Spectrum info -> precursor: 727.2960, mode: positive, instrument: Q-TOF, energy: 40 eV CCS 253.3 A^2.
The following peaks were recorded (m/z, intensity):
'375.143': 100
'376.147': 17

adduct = [2M+Na]+
neutral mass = 352.1535
formula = C19H20N4O3
